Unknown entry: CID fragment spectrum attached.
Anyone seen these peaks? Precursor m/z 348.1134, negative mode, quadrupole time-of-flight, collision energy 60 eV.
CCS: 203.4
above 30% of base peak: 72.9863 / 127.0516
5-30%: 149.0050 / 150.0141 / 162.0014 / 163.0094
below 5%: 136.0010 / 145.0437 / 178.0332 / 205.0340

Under [M-H]-, neutral M equals 348.1134 + 1.0073 = 349.1207 Da.
Only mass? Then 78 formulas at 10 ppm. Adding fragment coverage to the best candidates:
C15H19N5O3S -0.5 ppm, 100%
C10H20ClN9OS +1.9 ppm, 100%
C8H25ClN7O2PS -2.8 ppm, 100%
C8H22ClFN7O3P +3.6 ppm, 97%
C12H20FN5O4S -3.8 ppm, 100%
Coverage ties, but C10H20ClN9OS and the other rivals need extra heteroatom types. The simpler C15H19N5O3S is right (-0.5 ppm; RDBE 9).
The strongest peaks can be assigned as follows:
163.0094 C6H3N4S-, loss of C9H15NO3
127.0516 C5H7N2O2-, loss of C10H11N3OS
Compound: CCNC(=O)CNC(=O)Nc1nnc(Cc2ccc(OC)cc2)s1; Formula: C15H19N5O3S
